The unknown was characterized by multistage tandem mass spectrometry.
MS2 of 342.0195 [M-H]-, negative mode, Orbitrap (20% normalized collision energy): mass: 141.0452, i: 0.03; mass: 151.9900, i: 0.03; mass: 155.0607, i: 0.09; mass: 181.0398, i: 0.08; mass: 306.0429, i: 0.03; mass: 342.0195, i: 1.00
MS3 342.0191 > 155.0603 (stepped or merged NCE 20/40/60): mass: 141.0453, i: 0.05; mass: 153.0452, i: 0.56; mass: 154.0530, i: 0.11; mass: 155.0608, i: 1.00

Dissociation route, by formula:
C17H10Cl2N3O- -(C7H3Cl2NO)-> C10H7N2-
- Deduce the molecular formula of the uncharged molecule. C17H11Cl2N3O
- Predicted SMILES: c1cccc2c1c(C#N)cn2CC(=O)Nc1cccc(Cl)c1Cl
